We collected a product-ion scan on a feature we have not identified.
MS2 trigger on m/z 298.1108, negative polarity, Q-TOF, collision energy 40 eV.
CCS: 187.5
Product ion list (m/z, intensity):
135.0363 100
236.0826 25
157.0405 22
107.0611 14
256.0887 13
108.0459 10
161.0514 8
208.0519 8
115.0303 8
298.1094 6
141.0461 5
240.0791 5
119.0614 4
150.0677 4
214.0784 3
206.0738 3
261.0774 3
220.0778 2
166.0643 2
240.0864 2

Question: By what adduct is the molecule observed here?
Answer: [M-H]-
Question: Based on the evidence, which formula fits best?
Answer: C15H14FN5O
Question: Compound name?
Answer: 4-[3-(2-amino-6-hydroxypyrimidin-4-yl)pyrrolidin-1-yl]-3-fluorobenzonitrile
Question: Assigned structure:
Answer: Oc1cc(C2CCN(c3ccc(C#N)cc3F)C2)nc(N)n1
